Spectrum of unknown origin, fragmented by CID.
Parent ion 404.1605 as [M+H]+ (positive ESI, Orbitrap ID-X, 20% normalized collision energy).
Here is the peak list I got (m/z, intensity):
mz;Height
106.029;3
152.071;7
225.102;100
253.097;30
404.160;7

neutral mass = 403.1532
formula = C23H21N3O4
rdbe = 15
groups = amide, benzene ring, pyridine
smiles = O=C(NC(Cc1ccccc1)C(=O)Nc1ccc2c(c1)OCCO2)c1cccnc1
